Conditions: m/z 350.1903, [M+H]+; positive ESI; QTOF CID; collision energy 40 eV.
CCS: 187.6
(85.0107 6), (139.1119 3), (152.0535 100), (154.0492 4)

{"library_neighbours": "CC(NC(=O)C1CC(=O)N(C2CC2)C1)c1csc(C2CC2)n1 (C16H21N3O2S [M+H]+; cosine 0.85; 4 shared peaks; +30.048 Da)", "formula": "C18H27N3O2S", "fragments": "152.0535 C8H10NS+", "smiles": "CC(NC(=O)NC1C2CCCOC2C1(C)C)c1csc(C2CC2)n1"}
